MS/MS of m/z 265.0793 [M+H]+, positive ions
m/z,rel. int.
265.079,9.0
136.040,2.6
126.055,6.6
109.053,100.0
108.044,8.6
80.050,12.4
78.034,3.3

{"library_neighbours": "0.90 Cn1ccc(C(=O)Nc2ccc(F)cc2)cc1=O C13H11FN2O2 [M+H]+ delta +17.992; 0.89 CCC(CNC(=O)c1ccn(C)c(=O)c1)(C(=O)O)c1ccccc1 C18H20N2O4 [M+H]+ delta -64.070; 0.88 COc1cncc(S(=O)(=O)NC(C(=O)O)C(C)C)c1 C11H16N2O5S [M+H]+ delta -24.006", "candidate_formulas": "C13H10F2N2O2 (+3.7 ppm), C7H12F4N2O4 (-4.9 ppm), C5H15ClF2N6S (-5.8 ppm), C7H13ClN6O3 (-6.6 ppm); 30 CHNOPSFCl formulas within 10 ppm", "formula": "C13H10F2N2O2", "precursor_ion": "C13H11F2N2O2+", "fragments": "109.053 C6H7NO+, 108.044 C6H6NO+, 80.050 C5H6N+, 78.034 C5H4N+", "name": "N-(3,4-difluorophenyl)-1-methyl-2-oxo-1,2-dihydropyridine-4-carboxamide", "smiles": "Cn1ccc(C(=O)Nc2ccc(F)c(F)c2)cc1=O", "instrument": "Bruker timsTOF Pro 2", "collision_energy": "40 eV", "ccs": "161.4"}
